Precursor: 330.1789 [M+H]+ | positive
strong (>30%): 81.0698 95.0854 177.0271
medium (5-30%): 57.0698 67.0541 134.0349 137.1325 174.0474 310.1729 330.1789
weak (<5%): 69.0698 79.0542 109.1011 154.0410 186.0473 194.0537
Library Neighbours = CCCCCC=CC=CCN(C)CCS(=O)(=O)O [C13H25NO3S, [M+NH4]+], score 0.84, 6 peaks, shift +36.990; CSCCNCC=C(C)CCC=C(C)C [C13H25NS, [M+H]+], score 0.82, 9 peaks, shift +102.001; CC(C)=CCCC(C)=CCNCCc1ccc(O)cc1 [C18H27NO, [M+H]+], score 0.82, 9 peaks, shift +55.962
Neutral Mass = 329.1715
Candidate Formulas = C12H28ClN3O5 (-0.4 ppm), C16H22F3N3O (+0.4 ppm), C11H28FN5OS2 (-0.9 ppm), C14H27N5S2 (+2.5 ppm), C12H24N7O2P (-3.9 ppm); 16 CHNOPSFCl formulas within 5 ppm
Formula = C16H22F3N3O
Precursor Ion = C16H23F3N3O+
Fragments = 310.1729 C16H22F2N3O+, 177.0271 C6H4F3N2O+, 174.0474 C6H6F2N3O+, 137.1325 C10H17+, 134.0349 C6H4N3O+, 95.0854 C7H11+, 81.0698 C6H9+, 57.0698 C4H9+
Diagnostic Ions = 57.0698 = butyl cation
Smiles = Cn1ncc(C(=O)N2CC3(C)CC2CC(C)(C)C3)c1C(F)(F)F
Name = 1,3,3-trimethyl-6-[1-methyl-5-(trifluoromethyl)-1H-pyrazole-4-carbonyl]-6-azabicyclo[3.2.1]octane
Instrument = Orbitrap ID-X
Collision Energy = NCE 45
